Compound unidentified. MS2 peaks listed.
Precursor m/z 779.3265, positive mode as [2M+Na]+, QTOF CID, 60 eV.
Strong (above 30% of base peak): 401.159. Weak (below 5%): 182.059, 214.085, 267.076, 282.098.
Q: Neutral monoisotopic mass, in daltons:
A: 378.1692
Q: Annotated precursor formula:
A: C42H44N8NaO6+
Q: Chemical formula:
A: C21H22N4O3
Q: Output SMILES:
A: COc1cc2c(cc1OC)CN(C(=O)c1cn(Cc3ccccc3)nn1)CC2
